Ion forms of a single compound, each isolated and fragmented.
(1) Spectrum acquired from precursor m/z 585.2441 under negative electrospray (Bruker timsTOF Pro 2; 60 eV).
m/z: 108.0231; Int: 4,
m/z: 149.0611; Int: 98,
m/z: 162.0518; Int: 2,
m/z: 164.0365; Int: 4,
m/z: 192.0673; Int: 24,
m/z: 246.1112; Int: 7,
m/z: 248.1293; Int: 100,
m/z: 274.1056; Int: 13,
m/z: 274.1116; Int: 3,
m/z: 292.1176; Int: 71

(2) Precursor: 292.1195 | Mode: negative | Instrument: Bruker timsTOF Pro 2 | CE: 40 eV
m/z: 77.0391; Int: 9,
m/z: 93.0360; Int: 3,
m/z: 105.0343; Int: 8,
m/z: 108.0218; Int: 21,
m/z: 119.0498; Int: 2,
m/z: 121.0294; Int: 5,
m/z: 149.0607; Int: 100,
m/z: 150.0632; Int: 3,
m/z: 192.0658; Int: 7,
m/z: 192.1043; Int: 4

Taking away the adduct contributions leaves 293.1257 from 585.2441 as [2M-H]-; 293.1268 from 292.1195 as [M-H]-.
formula	C15H19NO5
fragments	from the [2M-H]- precursor, 292.1176 C15H18NO5-; 248.1293 C14H18NO3-; 246.1112 C14H16NO3-; 192.0673 C10H10NO3-; 149.0611 C9H9O2-
name	4-[(3,4-dihydro-2H-1,5-benzodioxepin-7-yl)formamido]-3-methylbutanoic acid
smiles	CC(CNC(=O)c1ccc2c(c1)OCCCO2)CC(=O)O
